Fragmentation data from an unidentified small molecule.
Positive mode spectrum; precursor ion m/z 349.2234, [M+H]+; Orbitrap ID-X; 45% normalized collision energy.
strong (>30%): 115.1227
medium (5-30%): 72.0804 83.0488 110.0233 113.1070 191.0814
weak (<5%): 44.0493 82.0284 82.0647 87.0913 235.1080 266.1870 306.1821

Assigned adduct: [M+H]+. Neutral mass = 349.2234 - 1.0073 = 348.2161 Da.
How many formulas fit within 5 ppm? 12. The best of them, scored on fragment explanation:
C18H28N4O3 0.0 ppm, 100%
C11H28N10OS -2.0 ppm, 86%
C13H29ClN8O +2.4 ppm, 98%
C12H29N8O2P +2.9 ppm, 84%
C11H25FN10O2 +4.4 ppm, 84%
Coverage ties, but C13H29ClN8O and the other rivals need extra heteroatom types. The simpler C18H28N4O3 is right (0.0 ppm; RDBE 7).
Sub-formulas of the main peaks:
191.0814 C10H11N2O2+, loss of C8H18N2O
115.1227 C6H15N2+, loss of C12H14N2O3
110.0233 C5H4NO2+, loss of C13H25N3O
83.0488 C5H7O+, loss of C13H22N4O2
72.0804 C4H10N+, loss of C14H19N3O3
Here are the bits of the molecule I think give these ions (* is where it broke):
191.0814 *C1CCN(C(=O)c2ocnc2C)CC1
115.1227 *N1CCN(CC)CC1
110.0233 *C(=O)c1ocnc1C
Result: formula C18H28N4O3, SMILES CCN1CCN(C(=O)CC2CCN(C(=O)c3ocnc3C)CC2)CC1
